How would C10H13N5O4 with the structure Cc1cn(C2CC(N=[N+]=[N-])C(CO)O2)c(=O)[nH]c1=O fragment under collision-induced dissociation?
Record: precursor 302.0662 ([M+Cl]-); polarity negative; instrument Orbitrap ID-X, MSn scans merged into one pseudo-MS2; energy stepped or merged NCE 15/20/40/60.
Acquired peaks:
strong (>30%): 41.998 [CNO-] 266.089 [C10H12N5O4-] 223.072 [C10H11N2O4-]
medium (5-30%): 302.065
weak (<5%): 150.056
